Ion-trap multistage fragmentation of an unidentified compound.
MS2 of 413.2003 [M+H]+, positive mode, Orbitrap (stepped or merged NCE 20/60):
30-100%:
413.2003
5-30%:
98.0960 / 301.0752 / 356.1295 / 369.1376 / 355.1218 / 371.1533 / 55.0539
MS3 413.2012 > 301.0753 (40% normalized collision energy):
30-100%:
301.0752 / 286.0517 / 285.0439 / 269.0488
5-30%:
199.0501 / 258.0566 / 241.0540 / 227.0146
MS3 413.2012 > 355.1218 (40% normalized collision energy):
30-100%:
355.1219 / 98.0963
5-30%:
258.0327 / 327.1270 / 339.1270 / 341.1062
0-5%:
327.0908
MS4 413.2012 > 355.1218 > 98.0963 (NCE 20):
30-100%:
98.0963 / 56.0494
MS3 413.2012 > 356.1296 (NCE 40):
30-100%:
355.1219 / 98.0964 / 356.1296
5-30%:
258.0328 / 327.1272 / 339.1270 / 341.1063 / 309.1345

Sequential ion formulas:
C22H29N4O2S+ -(C8H16)-> C14H13N4O2S+
C22H29N4O2S+ -(C4H10)-> C18H19N4O2S+ -(C12H7N3O2S)-> C6H12N+
C22H29N4O2S+ -(C4H9)-> C18H20N4O2S+
1. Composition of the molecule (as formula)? C22H28N4O2S
2. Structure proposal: CCCOc1ccc(-c2nc(SC)nc(N3CCC(C)CC3)c2C#N)cc1OC
